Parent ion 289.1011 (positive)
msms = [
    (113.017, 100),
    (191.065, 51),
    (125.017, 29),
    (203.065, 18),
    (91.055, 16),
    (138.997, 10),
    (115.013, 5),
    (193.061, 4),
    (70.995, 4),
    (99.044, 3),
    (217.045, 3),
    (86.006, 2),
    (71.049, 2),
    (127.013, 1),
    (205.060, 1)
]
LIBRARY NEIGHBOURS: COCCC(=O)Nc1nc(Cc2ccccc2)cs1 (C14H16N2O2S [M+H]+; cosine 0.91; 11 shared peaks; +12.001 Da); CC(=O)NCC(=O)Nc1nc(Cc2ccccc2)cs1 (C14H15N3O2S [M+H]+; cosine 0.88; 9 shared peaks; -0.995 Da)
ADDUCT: [M+H]+
FORMULA: C15H16N2O2S
DIAGNOSTIC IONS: 91.055 = benzyl/tropylium
SMILES: O=C(Nc1nc(Cc2ccccc2)cs1)C1CCOC1
INSTRUMENT: Bruker timsTOF Pro 2
COLLISION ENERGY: 40 eV
CCS: 166.5
